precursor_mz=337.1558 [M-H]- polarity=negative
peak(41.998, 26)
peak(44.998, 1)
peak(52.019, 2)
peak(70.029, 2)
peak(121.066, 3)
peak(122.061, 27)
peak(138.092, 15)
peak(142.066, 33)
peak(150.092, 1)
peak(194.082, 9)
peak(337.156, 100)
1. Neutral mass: 338.1630
2. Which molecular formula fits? C20H22N2O3
3. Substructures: carboxylic acid, amide, benzene ring, pyridine
4. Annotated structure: O=C(O)C12CCC(C(=O)NCCc3cnc4ccccc4c3)(CC1)C2
5. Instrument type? Orbitrap ID-X, MSn scans merged into one pseudo-MS2
6. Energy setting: merged NCE 20/40/45/60
